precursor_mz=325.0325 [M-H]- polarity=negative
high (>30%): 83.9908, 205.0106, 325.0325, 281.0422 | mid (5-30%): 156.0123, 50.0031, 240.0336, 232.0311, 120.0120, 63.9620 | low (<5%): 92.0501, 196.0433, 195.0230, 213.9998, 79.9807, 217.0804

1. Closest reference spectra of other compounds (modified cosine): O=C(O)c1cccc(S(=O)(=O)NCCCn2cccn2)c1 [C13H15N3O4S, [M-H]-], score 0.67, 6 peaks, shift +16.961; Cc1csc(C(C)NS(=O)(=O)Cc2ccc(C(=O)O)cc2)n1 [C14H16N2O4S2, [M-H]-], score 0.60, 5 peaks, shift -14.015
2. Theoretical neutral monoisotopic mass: 326.0395
3. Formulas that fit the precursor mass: C9H2F4N10 (-0.7 ppm), C13H14N2O4S2 (+0.9 ppm), C19H4F2N4 (-1.9 ppm), C18H8F2O4 (+2.2 ppm); 53 CHNOPSFCl formulas within 5 ppm
4. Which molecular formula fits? C13H14N2O4S2
5. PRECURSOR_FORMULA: C13H13N2O4S2-
6. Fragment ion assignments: 281.0422 C12H13N2O2S2-; 205.0106 C6H9N2O2S2-; 83.9908 C3H2NS-
7. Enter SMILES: O=S(=O)(NC(C)(C)c1nccs1)c1cccc(C(=O)O)c1
8. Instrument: Orbitrap ID-X
9. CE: merged NCE 20/30/60
